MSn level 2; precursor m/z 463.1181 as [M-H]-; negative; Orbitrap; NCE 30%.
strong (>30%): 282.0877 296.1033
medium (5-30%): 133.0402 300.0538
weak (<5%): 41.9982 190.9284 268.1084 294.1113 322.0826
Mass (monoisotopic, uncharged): 464.1251. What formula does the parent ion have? C24H20ClN4O4-. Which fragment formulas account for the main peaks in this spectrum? 296.1033 C16H14N3O3-, 282.0877 C15H12N3O3-, 268.1084 C15H14N3O2-. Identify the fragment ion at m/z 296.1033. C16H14N3O3-. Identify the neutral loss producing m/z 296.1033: C8H6ClNO. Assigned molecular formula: C24H21ClN4O4. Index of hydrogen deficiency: 16. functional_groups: amide, methoxy, benzene ring, pyridine, pyrimidine, aryl chloride. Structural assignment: COc1ccc(Cn2c(=O)c3ncccc3n(CC(=O)NCc3ccccc3Cl)c2=O)cc1.
